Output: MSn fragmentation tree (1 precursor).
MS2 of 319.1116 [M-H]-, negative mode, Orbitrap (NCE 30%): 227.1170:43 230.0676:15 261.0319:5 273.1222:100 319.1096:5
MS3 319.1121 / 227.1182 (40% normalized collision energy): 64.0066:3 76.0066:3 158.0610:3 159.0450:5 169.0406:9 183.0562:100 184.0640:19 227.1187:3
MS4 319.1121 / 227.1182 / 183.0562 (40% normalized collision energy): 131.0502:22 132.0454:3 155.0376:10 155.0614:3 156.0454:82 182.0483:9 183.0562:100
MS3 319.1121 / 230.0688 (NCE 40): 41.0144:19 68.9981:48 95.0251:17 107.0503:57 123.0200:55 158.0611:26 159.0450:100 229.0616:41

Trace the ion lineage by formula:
C16H19N2O3S-, minus C2H4O2S gives C14H15N2O-, minus C3H8 gives C11H7N2O-
C16H19N2O3S-, minus C4H9S gives C12H10N2O3-
1. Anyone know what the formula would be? C16H20N2O3S
2. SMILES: CCCOc1ccc(Cc2c(O)nc(SC)[nH]c2=O)cc1C
